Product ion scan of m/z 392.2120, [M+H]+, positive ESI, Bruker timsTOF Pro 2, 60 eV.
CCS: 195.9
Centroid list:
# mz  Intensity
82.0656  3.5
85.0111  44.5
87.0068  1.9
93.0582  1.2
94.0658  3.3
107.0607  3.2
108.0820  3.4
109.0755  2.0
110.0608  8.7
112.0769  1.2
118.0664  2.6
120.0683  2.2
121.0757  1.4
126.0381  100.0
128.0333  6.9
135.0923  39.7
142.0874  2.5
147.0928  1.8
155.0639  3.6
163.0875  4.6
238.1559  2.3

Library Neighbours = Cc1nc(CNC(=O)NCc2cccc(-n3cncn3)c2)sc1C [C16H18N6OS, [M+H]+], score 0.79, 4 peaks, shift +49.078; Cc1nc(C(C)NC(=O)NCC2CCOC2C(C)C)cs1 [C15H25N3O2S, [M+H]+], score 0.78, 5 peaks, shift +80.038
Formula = C19H29N5O2S
Groups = lactam, methoxy, secondary amine, pyrazole, thiazole
Smiles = COCCN1C(=O)CC(CNCc2sc(C)nc2C)C1c1cnn(C)c1C
